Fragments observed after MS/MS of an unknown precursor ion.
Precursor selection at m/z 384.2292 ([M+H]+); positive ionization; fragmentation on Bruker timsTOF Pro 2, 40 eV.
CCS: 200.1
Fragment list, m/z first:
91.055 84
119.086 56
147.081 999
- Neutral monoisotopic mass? 383.2209
- Formula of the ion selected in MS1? C22H30N3O3+
- Which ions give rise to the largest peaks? 147.081 C10H11O+; 119.086 C9H11+; 91.055 C7H7+
- Propose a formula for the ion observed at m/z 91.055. C7H7+
- Loss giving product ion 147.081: C12H19N3O2
- Diagnostic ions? 91.055 = benzyl/tropylium
- State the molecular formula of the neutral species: C22H29N3O3
- Sum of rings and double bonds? 10
- Substructure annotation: amide, benzene ring
- Compound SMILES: CCCc1ccc(C(=O)NC2(c3nc(C4CCCC4)no3)CCOCC2)cc1
